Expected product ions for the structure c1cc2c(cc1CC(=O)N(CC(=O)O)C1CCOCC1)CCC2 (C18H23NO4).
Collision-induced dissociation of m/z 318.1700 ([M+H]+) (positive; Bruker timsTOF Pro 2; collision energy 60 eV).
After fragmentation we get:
m/z, rel_int, Annotation
91.055, 0.50, C7H7+
115.054, 0.19, C9H7+
116.062, 0.27, C9H8+
131.086, 1.00, C10H11+
138.035, 0.14, 
180.045, 0.23, C12H6NO+
CCS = 179.2
